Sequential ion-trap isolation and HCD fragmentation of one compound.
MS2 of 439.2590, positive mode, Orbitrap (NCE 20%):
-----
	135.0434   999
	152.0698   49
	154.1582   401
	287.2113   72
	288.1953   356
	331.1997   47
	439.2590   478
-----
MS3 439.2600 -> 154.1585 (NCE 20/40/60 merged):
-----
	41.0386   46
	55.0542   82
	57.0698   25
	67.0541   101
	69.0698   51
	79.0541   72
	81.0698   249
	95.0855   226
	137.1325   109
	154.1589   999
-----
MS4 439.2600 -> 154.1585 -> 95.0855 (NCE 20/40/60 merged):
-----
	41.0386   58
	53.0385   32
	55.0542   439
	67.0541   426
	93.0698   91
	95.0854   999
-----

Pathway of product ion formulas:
C26H35N2O4+ -(C16H15NO4)-> C10H20N+ -(C3H9N)-> C7H11+
adduct: [M+H]+
formula: C26H34N2O4
smiles: COc1ccc(C(=O)NCC2(C)CC(NC(=O)c3ccc(OC)cc3)CC(C)(C)C2)cc1
